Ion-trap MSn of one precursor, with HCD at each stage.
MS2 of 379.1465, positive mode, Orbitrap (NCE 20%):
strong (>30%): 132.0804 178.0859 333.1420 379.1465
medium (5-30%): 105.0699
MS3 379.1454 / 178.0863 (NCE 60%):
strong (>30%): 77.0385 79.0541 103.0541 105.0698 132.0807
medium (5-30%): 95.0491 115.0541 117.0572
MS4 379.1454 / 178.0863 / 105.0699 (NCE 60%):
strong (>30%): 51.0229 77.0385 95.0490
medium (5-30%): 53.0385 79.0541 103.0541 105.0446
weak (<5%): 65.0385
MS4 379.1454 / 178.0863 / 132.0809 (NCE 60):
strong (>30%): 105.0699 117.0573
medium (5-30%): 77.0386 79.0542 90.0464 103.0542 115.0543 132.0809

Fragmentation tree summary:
C19H21F2N2O4+, minus C9H9F2NO2 gives C10H12NO2+, minus C2H3NO2 gives C8H9+
C19H21F2N2O4+, minus C9H9F2NO2 gives C10H12NO2+, minus CH2O2 gives C9H10N+
Q: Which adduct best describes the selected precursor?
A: [M+H]+
Q: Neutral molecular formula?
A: C19H20F2N2O4
Q: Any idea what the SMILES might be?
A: O=C(CC(NCCc1ccccc1)C(=O)O)Nc1ccc(OC(F)F)cc1
